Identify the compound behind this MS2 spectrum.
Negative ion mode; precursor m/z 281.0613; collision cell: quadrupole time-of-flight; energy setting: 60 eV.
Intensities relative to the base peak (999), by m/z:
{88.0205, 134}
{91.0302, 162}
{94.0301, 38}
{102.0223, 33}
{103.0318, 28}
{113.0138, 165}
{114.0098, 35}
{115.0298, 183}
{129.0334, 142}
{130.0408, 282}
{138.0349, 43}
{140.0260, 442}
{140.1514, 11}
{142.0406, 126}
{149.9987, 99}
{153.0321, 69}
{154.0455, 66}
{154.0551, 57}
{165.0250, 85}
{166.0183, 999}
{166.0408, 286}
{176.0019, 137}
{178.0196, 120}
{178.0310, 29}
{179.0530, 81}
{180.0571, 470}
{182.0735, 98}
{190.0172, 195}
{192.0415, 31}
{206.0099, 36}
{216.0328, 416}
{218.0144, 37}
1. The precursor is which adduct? [M-H]-
2. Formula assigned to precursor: C12H11ClFN4O-
3. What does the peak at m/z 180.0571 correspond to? C11H6N3-
4. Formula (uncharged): C12H12ClFN4O
5. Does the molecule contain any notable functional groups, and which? amide, aniline nitrogen, nitrile, pyridine, pyrrolidine, aryl chloride
6. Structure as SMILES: Cc1c(Cl)cnc(N2CC(F)CC2C(N)=O)c1C#N
